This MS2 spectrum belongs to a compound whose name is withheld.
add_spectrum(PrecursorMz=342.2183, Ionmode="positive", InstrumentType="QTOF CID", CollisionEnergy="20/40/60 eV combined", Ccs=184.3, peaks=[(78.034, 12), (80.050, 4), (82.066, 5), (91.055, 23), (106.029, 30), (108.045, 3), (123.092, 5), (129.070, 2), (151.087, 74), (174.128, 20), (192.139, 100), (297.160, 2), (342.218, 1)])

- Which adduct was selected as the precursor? [M+H]+
- Looking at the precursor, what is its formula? C20H28N3O2+
- Assign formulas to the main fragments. 192.139 C12H18NO+, 151.087 C8H11N2O+, 106.029 C6H4NO+
- What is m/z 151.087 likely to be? C8H11N2O+
- From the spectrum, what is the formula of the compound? C20H27N3O2
- Candidate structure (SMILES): CN(C)C(=O)c1ccc(CN2CCCC(CO)(c3ccccc3)C2)[nH]1
